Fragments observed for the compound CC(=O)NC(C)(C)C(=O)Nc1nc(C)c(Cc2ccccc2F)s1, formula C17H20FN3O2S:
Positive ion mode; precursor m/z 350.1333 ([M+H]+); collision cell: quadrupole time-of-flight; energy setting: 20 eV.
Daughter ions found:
100.076 ... 21 = C5H10NO+, 223.071 ... 999 = C11H12FN2S+, 332.124 ... 181 = C17H19FN3OS+, 350.134 ... 120 = C17H21FN3O2S+
CCS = 183.4
